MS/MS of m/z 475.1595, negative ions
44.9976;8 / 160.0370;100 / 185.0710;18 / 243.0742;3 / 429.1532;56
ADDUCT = [M+HCOO]-
NEUTRAL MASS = 430.1617
FORMULA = C22H21F3N4O2
FRAGMENTS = 429.1532 C22H20F3N4O2-
SMILES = Cc1ccc(-c2ccc(=O)n(CCCNC(=O)Nc3cccc(C(F)(F)F)c3)n2)cc1
INSTRUMENT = Orbitrap ID-X
COLLISION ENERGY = 20% (normalized)
